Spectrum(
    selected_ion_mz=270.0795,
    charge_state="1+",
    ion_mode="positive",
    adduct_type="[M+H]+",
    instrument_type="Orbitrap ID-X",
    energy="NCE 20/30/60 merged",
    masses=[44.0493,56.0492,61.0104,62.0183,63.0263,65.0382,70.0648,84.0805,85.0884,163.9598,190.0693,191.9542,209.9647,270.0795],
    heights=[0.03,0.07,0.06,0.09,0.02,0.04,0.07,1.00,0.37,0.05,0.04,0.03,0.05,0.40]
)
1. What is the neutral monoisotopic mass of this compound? 269.0722
2. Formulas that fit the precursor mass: C12H15NO4S (+0.2 ppm), C11H13FN3O2P (-2.7 ppm), C7H16ClN5O2S (+3.3 ppm), C9H16FNO5S (-4.1 ppm); 11 CHNOPSFCl formulas within 5 ppm
3. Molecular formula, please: C12H15NO4S
4. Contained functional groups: carboxylic acid, sulfonamide, benzene ring, piperidine
5. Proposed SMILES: O=C(O)c1cccc(S(=O)(=O)N2CCCCC2)c1
